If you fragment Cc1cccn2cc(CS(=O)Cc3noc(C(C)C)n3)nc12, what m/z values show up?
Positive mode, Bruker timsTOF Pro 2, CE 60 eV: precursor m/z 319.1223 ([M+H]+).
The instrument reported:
m/z = 146.084; 145.076; 119.061; 131.061; 93.058; 92.050; 118.064; 104.050
Height = 1000; 682; 130; 120; 115; 65; 57; 23
